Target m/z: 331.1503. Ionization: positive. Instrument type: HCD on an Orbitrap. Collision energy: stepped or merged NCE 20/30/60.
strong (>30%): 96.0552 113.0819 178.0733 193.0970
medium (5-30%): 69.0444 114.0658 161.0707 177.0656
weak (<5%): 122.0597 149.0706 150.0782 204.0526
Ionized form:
[M+H]+
Monoisotopic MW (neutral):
330.1440
Proposed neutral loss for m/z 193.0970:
C5H6N4O
Elemental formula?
C15H18N6O3
Deduced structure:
COc1cc2c(cc1NC(=O)NCc1cnn(C)n1)NC(=O)CC2
